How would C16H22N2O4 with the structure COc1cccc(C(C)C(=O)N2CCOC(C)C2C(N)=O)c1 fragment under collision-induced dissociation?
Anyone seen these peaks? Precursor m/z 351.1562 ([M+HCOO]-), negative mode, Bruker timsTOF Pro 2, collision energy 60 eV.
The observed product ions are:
strong (>30%): 169.061 [C7H9N2O3-]
medium (5-30%): 190.016 125.036 [C5H5N2O2-] 119.051 [C8H7O-] 202.086 [C12H12NO2-] 179.030
